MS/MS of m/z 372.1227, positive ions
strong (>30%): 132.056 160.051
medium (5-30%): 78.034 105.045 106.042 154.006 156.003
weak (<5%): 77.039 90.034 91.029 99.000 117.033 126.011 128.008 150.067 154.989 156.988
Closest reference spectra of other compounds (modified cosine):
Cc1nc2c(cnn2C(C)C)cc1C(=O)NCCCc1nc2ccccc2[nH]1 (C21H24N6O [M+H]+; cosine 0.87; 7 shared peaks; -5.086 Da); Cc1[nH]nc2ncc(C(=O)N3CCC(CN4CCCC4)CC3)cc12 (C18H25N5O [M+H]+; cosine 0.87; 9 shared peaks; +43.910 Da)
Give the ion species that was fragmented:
[M+H]+
What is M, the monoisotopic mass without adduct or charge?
371.1149
Formulas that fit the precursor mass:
C18H18ClN5O2 (+1.4 ppm), C19H13N7O2 (+6.3 ppm), C15H21F4NO3S (-6.5 ppm), C10H19F2N7O4S (-8.9 ppm); 107 CHNOPSFCl formulas within 10 ppm
Q: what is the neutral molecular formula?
C18H18ClN5O2
Can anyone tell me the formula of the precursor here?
C18H19ClN5O2+
Structure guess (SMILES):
c12ncc(C(=O)Nc3ccc(C(=O)NCCC)c(Cl)c3)cc1c(C)[nH]n2
Instrument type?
Bruker timsTOF Pro 2
CE:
60 eV
CCS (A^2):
197.0
